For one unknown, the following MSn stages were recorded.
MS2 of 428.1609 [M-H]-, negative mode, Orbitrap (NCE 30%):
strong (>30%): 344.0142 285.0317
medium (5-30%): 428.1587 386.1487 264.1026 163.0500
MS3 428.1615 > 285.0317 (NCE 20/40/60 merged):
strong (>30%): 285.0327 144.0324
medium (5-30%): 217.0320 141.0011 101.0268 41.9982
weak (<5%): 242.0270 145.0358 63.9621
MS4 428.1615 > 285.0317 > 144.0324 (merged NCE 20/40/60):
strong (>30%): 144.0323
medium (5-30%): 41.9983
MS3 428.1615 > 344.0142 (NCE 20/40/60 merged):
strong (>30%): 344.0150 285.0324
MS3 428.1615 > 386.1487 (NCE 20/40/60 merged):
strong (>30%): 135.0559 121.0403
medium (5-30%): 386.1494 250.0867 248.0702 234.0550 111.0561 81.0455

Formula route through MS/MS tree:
C25H22N3O4- -(C2H2O)-> C23H20N3O3-
Question: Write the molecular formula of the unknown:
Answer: C25H23N3O4
Question: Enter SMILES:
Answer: COc1ccc(-c2cc(C(=O)NN=C(C)c3ccc(C)o3)c3ccccc3n2)c(OC)c1
